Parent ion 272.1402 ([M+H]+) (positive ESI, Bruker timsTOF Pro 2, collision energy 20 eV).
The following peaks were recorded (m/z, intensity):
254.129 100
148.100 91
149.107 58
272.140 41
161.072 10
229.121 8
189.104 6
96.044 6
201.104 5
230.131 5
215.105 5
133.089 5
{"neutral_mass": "271.1321", "precursor_ion": "C15H18N3O2+", "fragments": "254.129 C15H16N3O+, 189.104 C11H13N2O+, 161.072 C9H9N2O+, 149.107 C9H13N2+, 148.100 C9H12N2+", "neutral_losses": "H2O (water) to 254.129", "formula": "C15H17N3O2", "rdbe": "9", "groups": "amide; aniline nitrogen; benzene ring", "smiles": "Cc1cc(CC(=O)Nc2ccc3c(c2)CCCN3)no1"}
